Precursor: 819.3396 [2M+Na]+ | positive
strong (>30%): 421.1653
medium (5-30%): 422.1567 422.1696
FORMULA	C21H23FN4O3
RDBE	12
INSTRUMENT	Bruker timsTOF Pro 2
COLLISION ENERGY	20 eV
CCS	269.8
